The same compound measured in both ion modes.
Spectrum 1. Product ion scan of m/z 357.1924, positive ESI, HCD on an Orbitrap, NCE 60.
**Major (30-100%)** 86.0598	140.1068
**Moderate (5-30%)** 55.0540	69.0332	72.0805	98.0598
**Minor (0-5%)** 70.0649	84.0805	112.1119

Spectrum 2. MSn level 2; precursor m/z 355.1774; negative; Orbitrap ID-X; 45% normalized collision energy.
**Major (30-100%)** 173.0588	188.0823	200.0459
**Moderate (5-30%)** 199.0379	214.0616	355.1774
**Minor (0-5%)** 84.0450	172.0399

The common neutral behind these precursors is 356.1851 from 357.1924 as [M+H]+, 356.1847 from 355.1774 as [M-H]-.
FORMULA: C19H24N4O3
FRAGMENTS: from the [M-H]- precursor, 214.0616 C11H8N3O2-, 200.0459 C10H6N3O2-, 199.0379 C10H5N3O2-, 188.0823 C10H10N3O-, 173.0588 C9H7N3O-
SMILES: COc1ccccc1-c1cc(NC(=O)C(C(C)C)N2CCCC2=O)n[nH]1
